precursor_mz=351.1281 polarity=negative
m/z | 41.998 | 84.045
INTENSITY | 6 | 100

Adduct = [M-H]-
Formula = C19H20N4OS
Precursor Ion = C19H19N4OS-
Smiles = c1cc(CN2CCCC2=O)ccc1Nc1ncnc2sc(CC)cc12
Instrument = Orbitrap ID-X
Collision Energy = 45% (normalized)
